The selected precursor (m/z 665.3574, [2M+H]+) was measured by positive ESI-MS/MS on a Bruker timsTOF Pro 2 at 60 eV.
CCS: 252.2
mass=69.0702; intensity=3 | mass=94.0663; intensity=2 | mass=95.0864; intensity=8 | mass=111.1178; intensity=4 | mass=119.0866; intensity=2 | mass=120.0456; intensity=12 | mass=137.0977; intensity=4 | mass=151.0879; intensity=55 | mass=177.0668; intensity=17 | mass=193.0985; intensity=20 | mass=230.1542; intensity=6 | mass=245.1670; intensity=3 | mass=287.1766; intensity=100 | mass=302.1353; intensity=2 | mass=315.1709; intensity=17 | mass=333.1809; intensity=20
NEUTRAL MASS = 332.1736
FORMULA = C18H24N2O4
FRAGMENTS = 333.1809 C18H25N2O4+, 315.1709 C18H23N2O3+, 287.1766 C17H23N2O2+, 193.0985 C10H13N2O2+, 177.0668 C9H9N2O2+, 151.0879 C8H11N2O+, 120.0456 C7H6NO+, 95.0864 C7H11+
SMILES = CNC(=O)c1ccc(NC(=O)CC2(C(=O)O)CCCCCC2)cc1
NAME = 1-({[4-(methylcarbamoyl)phenyl]carbamoyl}methyl)cycloheptane-1-carboxylic acid
